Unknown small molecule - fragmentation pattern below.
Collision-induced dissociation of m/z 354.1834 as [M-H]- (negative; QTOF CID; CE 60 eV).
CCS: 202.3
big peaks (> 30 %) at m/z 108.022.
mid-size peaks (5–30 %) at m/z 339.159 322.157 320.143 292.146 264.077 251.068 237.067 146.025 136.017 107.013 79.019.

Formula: C20H25N3O3
Groups: amide; phenol; methoxy; benzene ring; pyridine; piperidine
Smiles: Oc1ccc(OC)cc1C(=O)NCc1ccc(N2CCC(C)CC2)nc1
